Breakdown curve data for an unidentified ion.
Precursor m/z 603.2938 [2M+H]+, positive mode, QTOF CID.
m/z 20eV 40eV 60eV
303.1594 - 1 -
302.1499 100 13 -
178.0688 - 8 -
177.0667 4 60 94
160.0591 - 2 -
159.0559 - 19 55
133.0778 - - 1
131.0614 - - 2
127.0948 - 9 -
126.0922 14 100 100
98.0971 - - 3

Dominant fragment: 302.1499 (C16H20N3O3+) at low energy, 126.0922 (C7H12NO+) at high energy.
What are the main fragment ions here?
302.1499 C16H20N3O3+, 177.0667 C9H9N2O2+, 159.0559 C9H7N2O+, 126.0922 C7H12NO+
Which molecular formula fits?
C16H19N3O3
Structure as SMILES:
Cn1cnc2cc(C(=O)OCCN3CCCCC3=O)ccc21
Putative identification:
2-(2-oxopiperidin-1-yl)ethyl 1-methyl-1H-1,3-benzodiazole-5-carboxylate
